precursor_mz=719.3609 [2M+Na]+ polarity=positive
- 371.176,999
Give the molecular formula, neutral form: C16H26F2N2O4
Which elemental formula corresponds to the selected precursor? C32H52F4N4NaO8+
What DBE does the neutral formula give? 4
Annotated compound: 2-{1-[2,2-difluoro-2-(1-hydroxycyclohexyl)acetyl]-3-hydroxypiperidin-3-yl}-N-methylacetamide
Connectivity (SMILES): C1CN(C(=O)C(F)(F)C2(O)CCCCC2)CC(O)(CC(=O)NC)C1
Instrument: Bruker timsTOF Pro 2
Which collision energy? 20/40/60 eV combined
CCS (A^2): 246.5
